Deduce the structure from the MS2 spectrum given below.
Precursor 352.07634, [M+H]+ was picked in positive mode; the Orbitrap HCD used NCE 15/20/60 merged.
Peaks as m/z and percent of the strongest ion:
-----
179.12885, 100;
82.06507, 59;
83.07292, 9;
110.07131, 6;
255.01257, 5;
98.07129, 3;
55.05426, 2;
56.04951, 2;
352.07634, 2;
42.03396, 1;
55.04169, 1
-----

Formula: C14H18BrN5O
Smiles: Cc1nnc(CN2CCC(Oc3ccncc3Br)C2)n1C
